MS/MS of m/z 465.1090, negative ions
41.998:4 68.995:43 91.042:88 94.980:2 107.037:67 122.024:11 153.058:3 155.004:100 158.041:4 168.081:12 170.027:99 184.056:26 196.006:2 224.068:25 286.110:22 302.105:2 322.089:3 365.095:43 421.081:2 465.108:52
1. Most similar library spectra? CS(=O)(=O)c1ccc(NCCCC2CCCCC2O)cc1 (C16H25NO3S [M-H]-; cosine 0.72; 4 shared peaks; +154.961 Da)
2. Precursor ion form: [M-H]-
3. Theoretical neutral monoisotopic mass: 466.1174
4. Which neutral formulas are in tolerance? C21H19FN8S2 (+1.0 ppm), C19H20ClFN6O5 (-1.1 ppm), C22H21F3N2O4S (-2.4 ppm), C14H23ClF4N6O3S (-3.1 ppm), C12H24F6N4O4S2 (+4.2 ppm); 185 CHNOPSFCl formulas within 5 ppm
5. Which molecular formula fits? C22H21F3N2O4S
6. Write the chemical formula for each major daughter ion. 224.068 C12H9F3N-, 168.081 C12H10N-, 91.042 C6H5N-, 68.995 CF3-, 41.998 CNO-
7. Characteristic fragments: 41.998 = cyanate
8. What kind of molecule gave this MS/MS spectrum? Benzene and substituted derivatives / Anilides
9. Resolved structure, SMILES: Cc1c(C(=O)Nc2ccc(S(C)(=O)=O)cc2)cn(CCO)c1-c1ccccc1C(F)(F)F
10. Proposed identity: Esaxerenone
11. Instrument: Orbitrap ID-X, MSn scans merged into one pseudo-MS2
12. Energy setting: stepped or merged NCE 20/40/45/60
